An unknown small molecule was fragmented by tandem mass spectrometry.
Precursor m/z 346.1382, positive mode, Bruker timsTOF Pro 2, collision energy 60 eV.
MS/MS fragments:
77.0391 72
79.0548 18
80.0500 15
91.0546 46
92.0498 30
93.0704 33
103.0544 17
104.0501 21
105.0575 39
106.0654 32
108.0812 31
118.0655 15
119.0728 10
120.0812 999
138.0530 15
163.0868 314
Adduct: [M+H]+. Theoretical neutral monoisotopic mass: 345.1300. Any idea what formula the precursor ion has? C15H19F3N3O3+. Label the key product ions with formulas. 163.0868 C9H11N2O+, 120.0812 C8H10N+, 105.0575 C7H7N+, 91.0546 C7H7+, 77.0391 C6H5+. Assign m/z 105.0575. C7H7N+. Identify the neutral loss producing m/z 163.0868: C6H8F3NO2. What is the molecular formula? C15H18F3N3O3. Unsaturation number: 7. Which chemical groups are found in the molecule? carboxylic acid, urea, pyridine, pyrrolidine, trifluoromethyl. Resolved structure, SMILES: N1(C(=O)NCc2cnc(C)cc2C)CC(C(=O)O)C(C(F)(F)F)C1.
